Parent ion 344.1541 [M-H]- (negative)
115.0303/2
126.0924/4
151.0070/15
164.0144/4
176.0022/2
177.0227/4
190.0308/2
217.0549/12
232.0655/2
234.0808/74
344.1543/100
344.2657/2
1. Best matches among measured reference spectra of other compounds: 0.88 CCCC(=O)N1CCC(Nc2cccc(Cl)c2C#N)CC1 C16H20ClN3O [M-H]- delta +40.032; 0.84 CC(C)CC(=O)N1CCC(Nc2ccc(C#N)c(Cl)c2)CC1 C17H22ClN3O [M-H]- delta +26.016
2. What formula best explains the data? C19H24ClN3O
3. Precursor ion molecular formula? C19H23ClN3O-
4. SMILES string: O=C(C1CCCCC1)N1CCCCC1c1nc2cc(Cl)ccc2[nH]1
5. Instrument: Bruker timsTOF Pro 2
6. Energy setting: stepped 20/40/60 eV
7. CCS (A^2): 188.1
